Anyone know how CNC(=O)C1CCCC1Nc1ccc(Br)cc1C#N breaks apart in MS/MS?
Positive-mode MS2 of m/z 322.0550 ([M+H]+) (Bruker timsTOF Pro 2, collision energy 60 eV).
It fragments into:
dominant [30-100%] at m/z 116.037 / 128.037 / 155.061 / 157.076 / 167.073 / 169.076 / 179.945 / 183.092 / 194.958 / 206.955 / 207.953.
intermediate [5-30%] at m/z 100.019 / 118.053.
